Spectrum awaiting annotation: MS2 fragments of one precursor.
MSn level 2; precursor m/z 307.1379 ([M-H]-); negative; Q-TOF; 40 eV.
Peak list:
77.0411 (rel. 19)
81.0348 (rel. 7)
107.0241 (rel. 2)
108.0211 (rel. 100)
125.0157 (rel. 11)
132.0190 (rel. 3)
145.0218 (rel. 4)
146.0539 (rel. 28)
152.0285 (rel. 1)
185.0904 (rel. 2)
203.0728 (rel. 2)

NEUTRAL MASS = 308.1449
PRECURSOR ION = C15H17F2N4O-
FORMULA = C15H18F2N4O
RDBE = 8
GROUPS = urea; benzene ring; pyrazole
NAME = 3-[1-(2,2-difluoroethyl)-1H-pyrazol-4-yl]-1-methyl-1-(1-phenylethyl)urea
SMILES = CC(c1ccccc1)N(C)C(=O)Nc1cnn(CC(F)F)c1
